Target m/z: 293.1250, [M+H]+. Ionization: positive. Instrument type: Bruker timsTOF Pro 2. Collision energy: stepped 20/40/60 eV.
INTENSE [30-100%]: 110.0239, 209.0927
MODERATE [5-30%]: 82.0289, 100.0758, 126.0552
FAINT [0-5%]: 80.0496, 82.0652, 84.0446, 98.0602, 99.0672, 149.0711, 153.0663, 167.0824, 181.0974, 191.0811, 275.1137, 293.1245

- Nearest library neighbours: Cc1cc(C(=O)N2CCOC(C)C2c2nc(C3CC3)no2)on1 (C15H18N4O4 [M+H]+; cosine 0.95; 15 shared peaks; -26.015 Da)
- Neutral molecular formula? C13H16N4O4
- Which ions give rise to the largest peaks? 209.0927 C10H13N2O3+; 126.0552 C6H8NO2+; 110.0239 C5H4NO2+; 100.0758 C5H10NO+; 82.0289 C4H4NO+
- Which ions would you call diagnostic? 100.0758 = methylene-morpholinium
- Top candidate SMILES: Cc1cc(C(=O)N2CCOC(C)C2c2nc(C)no2)on1
